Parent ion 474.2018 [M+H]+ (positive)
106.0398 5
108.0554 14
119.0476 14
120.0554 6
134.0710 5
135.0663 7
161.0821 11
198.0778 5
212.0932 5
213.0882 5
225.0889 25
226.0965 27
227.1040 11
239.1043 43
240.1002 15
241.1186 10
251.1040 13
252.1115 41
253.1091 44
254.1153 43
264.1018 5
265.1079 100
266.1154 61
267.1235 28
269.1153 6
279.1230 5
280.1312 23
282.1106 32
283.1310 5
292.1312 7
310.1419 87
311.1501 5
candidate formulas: C20H24FN9O4 (+2.1 ppm), C18H29F2N9S2 (-2.1 ppm), C20H27N9O3S (-2.6 ppm), C21H32ClN3O7 (+3.5 ppm); 106 CHNOPSFCl formulas within 5 ppm
formula: C20H27N9O3S
fragments: 310.1419 C15H16N7O+, 266.1154 C13H12N7+, 253.1091 C14H13N4O+
smiles: CS(=O)(=O)N1CCN(Cc2cn3cc(-c4cnc(N)nc4)nc(N4CCOCC4)c3n2)CC1
instrument: Orbitrap ID-X
collision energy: 60% (normalized)
